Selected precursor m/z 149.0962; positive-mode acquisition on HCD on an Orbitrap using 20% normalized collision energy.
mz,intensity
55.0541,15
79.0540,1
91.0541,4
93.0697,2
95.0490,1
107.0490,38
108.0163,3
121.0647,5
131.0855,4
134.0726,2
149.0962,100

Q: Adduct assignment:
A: [M+H]+
Q: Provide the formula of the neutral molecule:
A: C10H12O
Q: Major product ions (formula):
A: 131.0855 C10H11+; 121.0647 C8H9O+; 107.0490 C7H7O+; 91.0541 C7H7+
Q: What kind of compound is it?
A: Hydrocarbon derivatives / Tropones
Q: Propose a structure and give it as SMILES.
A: CC(C)c1cccc(=O)cc1
Q: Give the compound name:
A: Nezukone
